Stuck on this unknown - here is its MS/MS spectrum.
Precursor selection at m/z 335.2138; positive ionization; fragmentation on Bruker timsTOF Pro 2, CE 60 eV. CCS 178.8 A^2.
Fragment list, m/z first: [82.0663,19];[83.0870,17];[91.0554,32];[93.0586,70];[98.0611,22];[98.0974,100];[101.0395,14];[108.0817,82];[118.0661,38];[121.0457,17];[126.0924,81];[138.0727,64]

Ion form [M+H]+; neutral M computed as 335.2138 - 1.0073 = 334.2065.
There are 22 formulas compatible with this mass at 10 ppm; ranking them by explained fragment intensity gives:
C19H27FN2O2 +2.6 ppm, 100%
C12H24F2N8O +7.2 ppm, 88%
C19H30N2OS -4.1 ppm, 85%
C22H26N2O +6.0 ppm, 85%
C14H30N4O3S +8.0 ppm, 82%
The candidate C19H27FN2O2 wins on explained fragment intensity; error +2.6 ppm, RDBE 7.
With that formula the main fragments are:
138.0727 C8H9FN+, loss of C11H19NO2
126.0924 C7H12NO+, loss of C12H16FNO
98.0974 C6H12N+, loss of C13H16FNO2
98.0611 C5H8NO+, loss of C14H20FNO
82.0663 C5H8N+, loss of C14H20FNO2
The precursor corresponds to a C19H27FN2O2 species with structure CC1CC(C(=O)N2CC(c3cccc(F)c3)OCC2(C)C)CCN1.
